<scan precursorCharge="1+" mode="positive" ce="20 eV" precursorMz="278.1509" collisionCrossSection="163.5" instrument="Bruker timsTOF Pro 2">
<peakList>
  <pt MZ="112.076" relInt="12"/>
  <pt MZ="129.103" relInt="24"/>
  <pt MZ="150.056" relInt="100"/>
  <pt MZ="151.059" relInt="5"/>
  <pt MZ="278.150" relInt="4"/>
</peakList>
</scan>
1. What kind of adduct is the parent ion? [M+H]+
2. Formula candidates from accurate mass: C12H24NO4P (-2.4 ppm), C13H24ClNO3 (-3.1 ppm), C14H19N3O3 (+3.5 ppm); 13 CHNOPSFCl formulas within 10 ppm
3. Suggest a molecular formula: C14H19N3O3
4. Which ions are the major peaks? 150.056 C8H8NO2+; 129.103 C6H13N2O+; 112.076 C6H10NO+
5. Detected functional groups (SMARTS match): amide, lactam, methoxy, pyridine
6. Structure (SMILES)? COc1ccc(CC(=O)NCCN2CCCC2=O)nc1
